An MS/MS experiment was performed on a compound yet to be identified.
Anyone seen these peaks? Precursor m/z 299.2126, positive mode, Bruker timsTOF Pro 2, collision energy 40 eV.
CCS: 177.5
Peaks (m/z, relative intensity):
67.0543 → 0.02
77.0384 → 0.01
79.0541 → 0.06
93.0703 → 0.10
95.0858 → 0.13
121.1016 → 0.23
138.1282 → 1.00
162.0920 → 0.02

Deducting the [M+H]+ adduct from the precursor gives 299.2126 - 1.0073 = 298.2053 Da.
Accurate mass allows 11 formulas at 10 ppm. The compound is C19H26N2O (+2.7 ppm, 8 rings plus double bonds).
Fragment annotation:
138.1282 C9H16N+, loss of C10H11NO
121.1016 C9H13+, loss of C10H14N2O
95.0858 C7H11+, loss of C12H16N2O
93.0703 C7H9+, loss of C12H18N2O
79.0541 C6H7+, loss of C13H20N2O
Cleaved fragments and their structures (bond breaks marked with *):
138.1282 *C1CCC2CCCCC2N1
121.1016 *CCc1c(*)cccc1C
95.0858 *CC1CCCCC1*
79.0541 *C1CCCCC1*
Our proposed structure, c1ccc2c(c1C)CCN2C(=O)C1CCC2CCCCC2N1, matches the formula C19H26N2O.
